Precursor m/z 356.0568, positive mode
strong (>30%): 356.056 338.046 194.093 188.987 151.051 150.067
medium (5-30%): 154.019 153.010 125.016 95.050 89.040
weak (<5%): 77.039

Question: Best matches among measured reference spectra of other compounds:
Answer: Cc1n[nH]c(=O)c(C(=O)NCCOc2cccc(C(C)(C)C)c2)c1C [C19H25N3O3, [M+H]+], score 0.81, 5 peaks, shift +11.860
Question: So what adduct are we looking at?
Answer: [M+H]+
Question: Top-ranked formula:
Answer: C15H15Cl2N3O3
Question: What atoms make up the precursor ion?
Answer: C15H16Cl2N3O3+
Question: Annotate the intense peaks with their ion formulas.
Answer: 194.093 C9H12N3O2+, 151.051 C7H7N2O2+, 150.067 C7H8N3O+
Question: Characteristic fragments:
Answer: 125.016 = chlorobenzyl; 77.039 = phenyl
Question: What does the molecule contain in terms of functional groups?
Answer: amide, benzene ring, aryl chloride
Question: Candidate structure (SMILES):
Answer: Cc1n[nH]c(=O)c(C(=O)NCCOc2cccc(Cl)c2Cl)c1C
Question: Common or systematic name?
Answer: N-[2-(2,3-dichlorophenoxy)ethyl]-5,6-dimethyl-3-oxo-2,3-dihydropyridazine-4-carboxamide
Question: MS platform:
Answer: Bruker timsTOF Pro 2
Question: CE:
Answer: stepped 20/40/60 eV
Question: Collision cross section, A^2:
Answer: 175.7
